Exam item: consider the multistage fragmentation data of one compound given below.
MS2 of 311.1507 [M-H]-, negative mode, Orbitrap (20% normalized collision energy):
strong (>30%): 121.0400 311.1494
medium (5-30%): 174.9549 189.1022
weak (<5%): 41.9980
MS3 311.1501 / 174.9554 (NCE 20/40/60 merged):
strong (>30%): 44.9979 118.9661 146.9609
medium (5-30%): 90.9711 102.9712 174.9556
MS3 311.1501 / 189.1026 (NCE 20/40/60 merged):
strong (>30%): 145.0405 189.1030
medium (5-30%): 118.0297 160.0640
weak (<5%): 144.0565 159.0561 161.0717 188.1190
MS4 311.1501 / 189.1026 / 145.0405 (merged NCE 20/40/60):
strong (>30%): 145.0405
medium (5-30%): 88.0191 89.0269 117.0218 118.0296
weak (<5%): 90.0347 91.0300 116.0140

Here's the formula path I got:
C17H19N4O2-, minus C6H6N2O gives C11H13N2O-, minus C3H8 gives C8H5N2O-
{"formula": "C17H20N4O2", "smiles": "CCN(CC)c1ccc(C=NNC(=O)c2ccncc2)c(O)c1", "name": "5-(diethylammonio)-2-{(E)-[2-(pyridin-4-ylcarbonyl)hydrazinylidene]methyl}phenolate"}
